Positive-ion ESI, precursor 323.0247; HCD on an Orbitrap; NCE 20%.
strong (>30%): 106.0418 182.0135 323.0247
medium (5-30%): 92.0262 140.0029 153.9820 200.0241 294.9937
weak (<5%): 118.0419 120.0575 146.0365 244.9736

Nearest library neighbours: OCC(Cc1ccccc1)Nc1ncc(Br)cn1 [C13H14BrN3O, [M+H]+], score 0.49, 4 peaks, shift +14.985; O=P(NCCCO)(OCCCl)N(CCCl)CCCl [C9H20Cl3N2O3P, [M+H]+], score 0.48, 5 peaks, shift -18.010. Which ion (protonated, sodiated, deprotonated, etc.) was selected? [M+H]+. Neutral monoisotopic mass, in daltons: 322.0171. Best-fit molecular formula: C9H18Cl3N2O2P. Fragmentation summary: 140.0029 C4H8Cl2N+; 106.0418 C4H9ClN+; 92.0262 C3H7ClN+. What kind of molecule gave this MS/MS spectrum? Isofamides. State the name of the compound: Trofosfamide. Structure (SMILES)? O=P1(N(CCCl)CCCl)OCCCN1CCCl.
